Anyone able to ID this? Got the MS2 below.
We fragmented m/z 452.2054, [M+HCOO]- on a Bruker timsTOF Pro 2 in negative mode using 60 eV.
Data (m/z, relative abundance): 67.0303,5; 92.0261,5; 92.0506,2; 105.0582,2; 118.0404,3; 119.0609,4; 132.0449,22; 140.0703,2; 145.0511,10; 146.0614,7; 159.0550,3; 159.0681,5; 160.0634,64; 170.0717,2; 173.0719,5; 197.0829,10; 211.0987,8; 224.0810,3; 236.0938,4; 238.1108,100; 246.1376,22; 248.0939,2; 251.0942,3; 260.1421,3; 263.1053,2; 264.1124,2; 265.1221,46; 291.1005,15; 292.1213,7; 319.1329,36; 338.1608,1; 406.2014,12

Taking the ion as [M+HCOO]-, the neutral mass is 452.2054 - 44.9982 = 407.2072 Da.
78 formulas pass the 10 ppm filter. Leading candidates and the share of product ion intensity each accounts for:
C21H25N7O2 +0.6 ppm, 100%
C19H30N5O3P -3.5 ppm, 98%
C20H30ClN5O2 -3.9 ppm, 96%
C18H31F2N3O3S +4.4 ppm, 96%
The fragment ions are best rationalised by C21H25N7O2 (delta +0.6 ppm, RDBE 13).
What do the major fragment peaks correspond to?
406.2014 C21H24N7O2-, loss of formic acid from the adduct (CH2O2)
291.1005 C15H11N6O-, loss of C7H15NO3
238.1108 C13H12N5-, loss of C9H14N2O4
160.0634 C7H6N5-, loss of C15H20N2O4
132.0449 C8H6NO-, loss of C14H20N6O3
Final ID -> O=C(CCN1CCOCC1)Nc1cccc(CNc2cncc(-n3cccn3)n2)c1 | C21H25N7O2
